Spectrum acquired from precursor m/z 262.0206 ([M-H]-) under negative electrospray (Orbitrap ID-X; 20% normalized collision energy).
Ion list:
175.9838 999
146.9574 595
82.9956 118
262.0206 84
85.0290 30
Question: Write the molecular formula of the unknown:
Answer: C9H13NO4S2
Question: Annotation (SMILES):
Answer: CN(C(C)(C)C(=O)O)S(=O)(=O)c1cccs1
